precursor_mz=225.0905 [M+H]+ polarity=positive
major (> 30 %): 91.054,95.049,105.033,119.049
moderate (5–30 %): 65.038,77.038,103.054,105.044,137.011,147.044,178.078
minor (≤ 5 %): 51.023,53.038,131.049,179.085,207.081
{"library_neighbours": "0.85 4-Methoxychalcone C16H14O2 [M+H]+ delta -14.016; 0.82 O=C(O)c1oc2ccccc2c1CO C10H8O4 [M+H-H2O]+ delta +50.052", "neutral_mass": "224.0837", "candidate_formulas": "C5H10F2N6O2 (-0.5 ppm), C7H16N2O4S (+0.6 ppm), C10H13ClN4 (+1.6 ppm), C15H12O2 (-2.3 ppm), C7H14ClFN4O (-3.5 ppm); 8 CHNOPSFCl formulas within 5 ppm", "formula": "C15H12O2", "fragments": "147.044 C9H7O2+; 119.049 C8H7O+; 105.033 C7H5O+; 95.049 C6H7O+; 91.054 C7H7+", "neutral_losses": "C6H6 (benzene) to 147.044", "class": "Chalcones and dihydrochalcones", "groups": "ketone; phenol; benzene ring", "name": "4-Hydroxychalcone", "smiles": "O=C(C=Cc1ccc(O)cc1)c1ccccc1", "instrument": "Orbitrap ID-X", "collision_energy": "60% (normalized)"}
